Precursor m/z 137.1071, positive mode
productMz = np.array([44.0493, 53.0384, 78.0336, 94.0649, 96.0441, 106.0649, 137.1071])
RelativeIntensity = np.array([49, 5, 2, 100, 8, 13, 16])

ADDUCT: [M+H]+
FORMULA: C8H12N2
CLASS: Amines
NP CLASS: Alkaloids / Nicotinic acid alkaloids / Pyridine alkaloids
SMILES: CNCCc1ccccn1
NAME: betahistine
REPORTED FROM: Caenorhabditis elegans
INSTRUMENT: Orbitrap ID-X, MSn scans merged into one pseudo-MS2
COLLISION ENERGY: stepped or merged NCE 20/30/40/60
